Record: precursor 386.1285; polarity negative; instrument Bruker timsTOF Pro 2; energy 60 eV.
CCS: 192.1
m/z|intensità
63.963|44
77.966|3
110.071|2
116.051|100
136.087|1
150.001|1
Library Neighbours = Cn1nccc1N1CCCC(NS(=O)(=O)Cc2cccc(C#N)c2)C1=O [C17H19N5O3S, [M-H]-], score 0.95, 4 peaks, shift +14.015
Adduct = [M-H]-
Candidate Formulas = C18H21N5O3S (-1.9 ppm), C24H22NO2P (-7.9 ppm), C15H18N9O2P (+9.5 ppm); 110 CHNOPSFCl formulas within 10 ppm
Formula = C18H21N5O3S
Smiles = Cc1cc(N2CCCC(NS(=O)(=O)Cc3cccc(C#N)c3)C2=O)n(C)n1
